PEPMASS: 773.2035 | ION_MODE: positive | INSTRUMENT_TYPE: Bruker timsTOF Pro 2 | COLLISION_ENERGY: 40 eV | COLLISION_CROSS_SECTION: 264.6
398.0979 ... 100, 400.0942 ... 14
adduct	[2M+Na]+
formula	C18H21N3O2S2
